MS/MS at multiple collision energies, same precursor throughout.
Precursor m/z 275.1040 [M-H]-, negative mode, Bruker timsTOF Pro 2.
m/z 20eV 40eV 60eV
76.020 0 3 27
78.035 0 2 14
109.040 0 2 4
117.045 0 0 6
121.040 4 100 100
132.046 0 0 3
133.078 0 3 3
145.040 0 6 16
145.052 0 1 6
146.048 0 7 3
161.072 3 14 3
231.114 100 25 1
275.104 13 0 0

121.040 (C6H5N2O-) becomes the base peak at high energy, while 231.114 (C13H15N2O2-) holds that role at low energy.
What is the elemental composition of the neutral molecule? C14H16N2O4
Output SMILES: O=C(O)c1ccc(C(=O)NC2COC3(CCC3)C2)nc1
